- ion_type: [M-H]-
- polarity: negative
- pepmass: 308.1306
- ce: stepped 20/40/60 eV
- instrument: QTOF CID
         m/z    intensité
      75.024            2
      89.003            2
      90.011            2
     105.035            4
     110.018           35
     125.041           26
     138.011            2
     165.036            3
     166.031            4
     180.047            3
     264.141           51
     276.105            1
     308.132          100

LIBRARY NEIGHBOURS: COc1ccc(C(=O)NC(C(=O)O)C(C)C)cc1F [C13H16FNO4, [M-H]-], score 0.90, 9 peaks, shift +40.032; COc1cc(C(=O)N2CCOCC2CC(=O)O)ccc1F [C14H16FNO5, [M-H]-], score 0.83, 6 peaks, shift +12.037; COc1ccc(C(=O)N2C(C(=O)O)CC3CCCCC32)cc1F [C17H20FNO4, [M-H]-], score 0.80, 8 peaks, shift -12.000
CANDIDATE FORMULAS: C16H20FNO4 (+0.8 ppm), C17H21F2NS (+5.2 ppm), C7H19F4N7S (+6.5 ppm), C14H17F2N5O (-7.2 ppm), C9H23N7OS2 (-8.6 ppm); 30 CHNOPSFCl formulas within 10 ppm
FORMULA: C16H20FNO4
PRECURSOR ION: C16H19FNO4-
RDBE: 7
GROUPS: carboxylic acid, amide, methoxy, benzene ring, piperidine, aryl fluoride
SMILES: C(CC(=O)O)C1CCCCN1C(=O)c1ccc(OC)c(F)c1
